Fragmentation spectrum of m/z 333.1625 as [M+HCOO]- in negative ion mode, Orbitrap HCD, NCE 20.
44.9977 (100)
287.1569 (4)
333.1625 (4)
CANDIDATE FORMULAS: C14H22F2N2O2 (-2.2 ppm), C7H19F3N8O (+3.1 ppm), C15H26FO2P (-4.0 ppm); 8 CHNOPSFCl formulas within 5 ppm
FORMULA: C14H22F2N2O2
NEUTRAL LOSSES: CH2O2 (formic acid from the adduct) to 287.1569
NAME: 1-(4,4-difluorocyclohexyl)-3-{6-oxaspiro[2.5]octan-1-yl}urea
SMILES: O=C(NC1CCC(F)(F)CC1)NC1CC12CCOCC2
